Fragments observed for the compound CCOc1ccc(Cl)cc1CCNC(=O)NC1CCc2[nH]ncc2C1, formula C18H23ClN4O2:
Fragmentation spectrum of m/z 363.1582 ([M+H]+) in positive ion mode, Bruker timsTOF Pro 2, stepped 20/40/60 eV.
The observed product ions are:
91.0544 (231, C7H7+), 94.0651 (66, C6H8N+), 119.0492 (86, C8H7O+), 120.0570 (161), 121.0762 (346, C7H9N2+), 127.0310 (67, C7H8Cl+), 138.1027 (144, C7H12N3+), 154.0187 (76), 155.0263 (999, C8H8ClO+), 164.0823 (99, C8H10N3O+), 183.0574 (569, C10H12ClO+), 200.0841 (642, C10H15ClNO+), 363.1589 (115, C18H24ClN4O2+)
